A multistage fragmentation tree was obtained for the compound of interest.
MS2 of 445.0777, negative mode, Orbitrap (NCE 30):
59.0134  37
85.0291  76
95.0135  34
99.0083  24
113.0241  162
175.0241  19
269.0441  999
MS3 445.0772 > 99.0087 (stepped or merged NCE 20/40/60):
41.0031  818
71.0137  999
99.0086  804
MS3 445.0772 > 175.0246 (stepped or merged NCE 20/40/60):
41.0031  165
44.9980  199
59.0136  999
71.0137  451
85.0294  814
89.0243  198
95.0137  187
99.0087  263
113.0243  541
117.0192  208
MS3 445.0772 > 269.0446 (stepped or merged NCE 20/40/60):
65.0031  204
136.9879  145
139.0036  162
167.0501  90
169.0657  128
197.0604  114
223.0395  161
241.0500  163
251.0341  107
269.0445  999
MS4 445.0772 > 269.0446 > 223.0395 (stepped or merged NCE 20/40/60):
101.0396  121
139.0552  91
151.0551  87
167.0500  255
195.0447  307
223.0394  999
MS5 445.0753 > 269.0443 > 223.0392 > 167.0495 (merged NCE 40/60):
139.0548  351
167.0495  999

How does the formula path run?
C21H17O11- -(C17H14O8)-> C4H3O3-
C21H17O11- -(C15H10O5)-> C6H7O6-
C21H17O11- -(C6H8O6)-> C15H9O5- -(CH2O2)-> C14H7O3- -(C2O2)-> C12H7O-
1. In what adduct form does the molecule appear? [M-H]-
2. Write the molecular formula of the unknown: C21H18O11
3. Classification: Phenylpropanoids and polyketides > Flavonoids > Flavonoid glycosides
4. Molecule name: Baicalin
5. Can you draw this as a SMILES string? C1(O)C(O)C(Oc2cc3oc(-c4ccccc4)cc(=O)c3c(O)c2O)OC(C(=O)O)C1O
